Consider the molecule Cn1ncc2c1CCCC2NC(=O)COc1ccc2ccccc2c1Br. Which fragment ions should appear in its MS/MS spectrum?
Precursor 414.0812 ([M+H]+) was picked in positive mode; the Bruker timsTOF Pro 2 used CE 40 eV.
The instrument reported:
133.0773:7[C8H9N2+] 134.0850:8[C8H10N2+] 135.0922:100[C8H11N2+] 150.1037:9[C8H12N3+] 178.0987:4[C9H12N3O+] 414.0772:2
CCS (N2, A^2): 176.2
